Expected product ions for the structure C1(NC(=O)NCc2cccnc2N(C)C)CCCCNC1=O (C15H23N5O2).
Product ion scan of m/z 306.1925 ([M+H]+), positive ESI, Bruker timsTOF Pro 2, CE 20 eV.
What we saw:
- Tall (30-100%): 178.099 [C9H12N3O+]
- Medium (5-30%): 129.103 [C6H13N2O+] / 135.093 [C8H11N2+]
CCS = 172.6
